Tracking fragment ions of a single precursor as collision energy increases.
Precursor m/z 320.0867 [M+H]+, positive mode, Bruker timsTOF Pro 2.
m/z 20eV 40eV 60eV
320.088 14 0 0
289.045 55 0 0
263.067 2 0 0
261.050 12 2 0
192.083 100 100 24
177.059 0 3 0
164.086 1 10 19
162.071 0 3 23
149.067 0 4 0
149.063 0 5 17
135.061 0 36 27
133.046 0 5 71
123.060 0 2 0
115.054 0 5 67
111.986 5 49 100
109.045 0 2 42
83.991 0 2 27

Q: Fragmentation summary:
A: 289.045 C14H10FN2O2S+; 261.050 C13H10FN2OS+; 192.083 C11H11FNO+; 164.086 C10H11FN+; 162.071 C10H9FN+; 135.061 C9H8F+; 133.046 C9H6F+; 115.054 C9H7+
Q: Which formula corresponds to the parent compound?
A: C15H14FN3O2S
Q: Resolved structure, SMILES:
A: CN1C(=O)CC(NC(=O)c2cscn2)C1c1ccc(F)cc1
